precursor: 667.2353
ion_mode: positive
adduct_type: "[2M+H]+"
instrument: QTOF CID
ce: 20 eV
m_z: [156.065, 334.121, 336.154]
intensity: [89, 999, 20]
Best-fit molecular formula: C16H19N3O3S
Annotated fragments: 156.065 C7H10NO3+
Compound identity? 1-[2,5-dimethyl-1-(1,3-thiazol-2-yl)-1H-pyrrole-3-carbonyl]piperidine-4-carboxylic acid
Compound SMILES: O=C(O)C1CCN(C(=O)c2cc(C)n(-c3nccs3)c2C)CC1
